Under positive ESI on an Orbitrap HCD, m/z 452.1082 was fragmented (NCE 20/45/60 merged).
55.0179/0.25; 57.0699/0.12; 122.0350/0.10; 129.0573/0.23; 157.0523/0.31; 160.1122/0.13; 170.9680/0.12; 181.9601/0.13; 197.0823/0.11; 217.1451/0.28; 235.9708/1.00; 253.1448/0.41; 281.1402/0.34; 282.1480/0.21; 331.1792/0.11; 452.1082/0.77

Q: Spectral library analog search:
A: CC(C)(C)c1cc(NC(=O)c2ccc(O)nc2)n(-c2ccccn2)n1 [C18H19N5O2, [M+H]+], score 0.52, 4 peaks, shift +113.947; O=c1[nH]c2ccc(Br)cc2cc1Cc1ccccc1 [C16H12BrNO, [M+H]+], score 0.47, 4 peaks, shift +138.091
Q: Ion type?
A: [M+H]+
Q: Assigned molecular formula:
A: C22H22BrN5O
Q: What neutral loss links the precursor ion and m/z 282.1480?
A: C6H5BrN
Q: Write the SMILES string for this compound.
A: C(C)(C)(C)c1ccc(-c2nc3nc(CNc4ccc(Br)cc4)cc(=O)n3[nH]2)cc1
Q: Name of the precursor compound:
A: 5-{[(4-BROMOPHENYL)AMINO]METHYL}-2-(4-TERT-BUTYLPHENYL)-4H,7H-[1,2,4]TRIAZOLO[1,5-A]PYRIMIDIN-7-ONE
